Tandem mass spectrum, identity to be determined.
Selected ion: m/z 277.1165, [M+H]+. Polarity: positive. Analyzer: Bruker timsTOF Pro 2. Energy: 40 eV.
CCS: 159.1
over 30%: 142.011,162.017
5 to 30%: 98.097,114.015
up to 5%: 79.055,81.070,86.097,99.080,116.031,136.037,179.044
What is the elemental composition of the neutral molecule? C12H15F3N2O2. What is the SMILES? CCC1(CNC(=O)c2ccc(C(F)(F)F)[nH]2)COC1.
